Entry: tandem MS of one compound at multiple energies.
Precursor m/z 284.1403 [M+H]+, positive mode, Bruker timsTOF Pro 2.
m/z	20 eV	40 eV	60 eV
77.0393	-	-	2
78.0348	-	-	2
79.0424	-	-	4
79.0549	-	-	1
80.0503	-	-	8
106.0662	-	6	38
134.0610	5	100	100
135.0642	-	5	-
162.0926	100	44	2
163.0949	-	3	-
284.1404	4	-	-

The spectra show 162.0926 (C10H12NO+) as the strongest signal at low energy, with 134.0610 (C8H8NO+) taking its place at high energy.
Product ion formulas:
162.0926 C10H12NO+; 134.0610 C8H8NO+; 106.0662 C7H8N+
Candidate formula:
C16H17N3O2
What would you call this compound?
N-[(2R,3S)-2-(pyridin-4-yl)oxan-3-yl]pyridine-4-carboxamide
Inferred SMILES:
O=C(NC1CCCOC1c1ccncc1)c1ccncc1
